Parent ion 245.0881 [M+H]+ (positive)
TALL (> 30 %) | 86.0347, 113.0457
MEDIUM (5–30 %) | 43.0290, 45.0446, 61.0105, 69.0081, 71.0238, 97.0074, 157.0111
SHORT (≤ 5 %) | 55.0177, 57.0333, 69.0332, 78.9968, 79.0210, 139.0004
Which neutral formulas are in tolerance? C8H12N4O5 (+0.2 ppm), C11H17ClN2S (+3.0 ppm), C10H19Cl2FO (+4.6 ppm); 8 CHNOPSFCl formulas within 5 ppm. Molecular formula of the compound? C8H12N4O5. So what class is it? Organooxygen compounds / Carbohydrates and carbohydrate conjugates. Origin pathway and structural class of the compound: Carbohydrates; Nucleosides. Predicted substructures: alcohol. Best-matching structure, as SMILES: Nc1ncn(C2OC(CO)C(O)C2O)c(=O)n1. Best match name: 5-azacytidine. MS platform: Orbitrap ID-X. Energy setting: NCE 60%.
